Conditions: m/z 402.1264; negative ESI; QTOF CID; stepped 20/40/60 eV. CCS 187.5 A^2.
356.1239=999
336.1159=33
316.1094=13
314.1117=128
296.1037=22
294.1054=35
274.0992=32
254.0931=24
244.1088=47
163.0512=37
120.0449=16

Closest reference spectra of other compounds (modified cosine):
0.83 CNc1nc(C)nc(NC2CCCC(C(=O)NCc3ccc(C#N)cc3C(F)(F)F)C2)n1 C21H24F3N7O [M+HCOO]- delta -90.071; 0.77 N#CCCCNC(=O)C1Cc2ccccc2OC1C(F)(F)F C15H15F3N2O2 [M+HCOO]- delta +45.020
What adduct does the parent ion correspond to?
[M+HCOO]-
Formulas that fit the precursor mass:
C8H19F4N5O6 (+2.9 ppm), C16H18F3N3O3 (-5.1 ppm), C11H24FN5O3S2 (-6.3 ppm); 75 CHNOPSFCl formulas within 10 ppm
Formula:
C16H18F3N3O3
Peak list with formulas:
356.1239 C16H17F3N3O3-, 314.1117 C14H15F3N3O2-, 244.1088 C13H14N3O2-
Which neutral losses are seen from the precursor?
CH2O2 (formic acid from the adduct) to 356.1239
Which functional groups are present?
amide, benzene ring, piperidine, trifluoromethyl
2D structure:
CC(=O)N1CC(NC(=O)c2cccc(C(N)=O)c2)CCC1C(F)(F)F
